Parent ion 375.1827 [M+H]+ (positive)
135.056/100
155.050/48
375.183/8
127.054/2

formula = C22H22N4O2
precursor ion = C22H23N4O2+
fragments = 155.050 C11H7O+; 135.056 C7H7N2O+
groups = amide; benzene ring; piperazine; pyrazole
smiles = O=C(c1cnn2c1CCC2)N1CCN(C(=O)c2cccc3ccccc23)CC1
instrument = Bruker timsTOF Pro 2
collision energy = 20 eV
ccs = 195.8
